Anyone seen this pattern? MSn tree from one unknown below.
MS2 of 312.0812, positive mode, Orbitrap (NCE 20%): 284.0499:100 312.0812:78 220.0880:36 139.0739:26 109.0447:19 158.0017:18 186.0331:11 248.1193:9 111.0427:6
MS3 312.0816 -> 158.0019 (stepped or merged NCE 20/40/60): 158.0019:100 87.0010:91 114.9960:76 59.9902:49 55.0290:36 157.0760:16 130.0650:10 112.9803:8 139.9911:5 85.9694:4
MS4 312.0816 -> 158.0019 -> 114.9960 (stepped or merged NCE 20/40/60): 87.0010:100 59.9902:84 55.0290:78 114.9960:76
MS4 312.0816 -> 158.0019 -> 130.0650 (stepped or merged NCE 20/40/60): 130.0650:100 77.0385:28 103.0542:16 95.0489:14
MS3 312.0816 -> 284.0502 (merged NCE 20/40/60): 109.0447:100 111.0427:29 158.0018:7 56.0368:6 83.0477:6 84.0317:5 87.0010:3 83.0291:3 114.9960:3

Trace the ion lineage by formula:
C13H15FN3O3S+ -(C9H11FO)-> C4H4N3O2S+ -(CHNO)-> C3H3N2OS+
C13H15FN3O3S+ -(C2H4)-> C11H11FN3O3S+
- What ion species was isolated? [M+H]+
- So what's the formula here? C13H14FN3O3S
- Suggested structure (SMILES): CCOc1ncc(NS(=O)(=O)Cc2ccccc2F)cn1
- So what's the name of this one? N-(2-ethoxypyrimidin-5-yl)-1-(2-fluorophenyl)methanesulfonamide
